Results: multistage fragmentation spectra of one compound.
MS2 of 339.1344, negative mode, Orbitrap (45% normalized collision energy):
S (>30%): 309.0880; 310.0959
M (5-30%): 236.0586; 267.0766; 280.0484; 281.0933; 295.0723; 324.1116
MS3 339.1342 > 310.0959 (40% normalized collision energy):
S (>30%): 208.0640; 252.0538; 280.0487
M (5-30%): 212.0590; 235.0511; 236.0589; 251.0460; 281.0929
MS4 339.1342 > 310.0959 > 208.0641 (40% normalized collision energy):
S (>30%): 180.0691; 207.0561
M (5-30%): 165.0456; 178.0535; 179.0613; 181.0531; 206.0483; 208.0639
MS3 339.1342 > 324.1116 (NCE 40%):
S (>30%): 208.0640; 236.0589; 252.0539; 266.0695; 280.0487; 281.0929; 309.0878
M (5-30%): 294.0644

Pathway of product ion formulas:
C19H19N2O4- -(C2H5)-> C17H14N2O4-
C19H19N2O4- -(CH3)-> C18H16N2O4-
ADDUCT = [M-H]-
FORMULA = C19H20N2O4
SMILES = CCOc1ccc(-c2[nH]ncc2-c2ccc(OC)c(OC)c2)c(O)c1
